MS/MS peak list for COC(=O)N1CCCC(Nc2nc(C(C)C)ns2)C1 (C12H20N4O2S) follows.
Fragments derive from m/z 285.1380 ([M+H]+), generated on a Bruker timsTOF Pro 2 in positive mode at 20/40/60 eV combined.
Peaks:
70.065 20 C4H8N+
82.065 9 C5H8N+
83.073 3 C5H9N+
84.081 4 C5H10N+
95.024 3 C4H3N2O+
96.081 3 C6H10N+
98.096 5 C6H12N+
102.037 2
110.060 4 C6H8NO+
142.087 81 C7H12NO2+
144.060 3 C5H10N3S+
170.038 2
184.054 15
253.113 43 C11H17N4OS+
285.139 100 C12H21N4O2S+
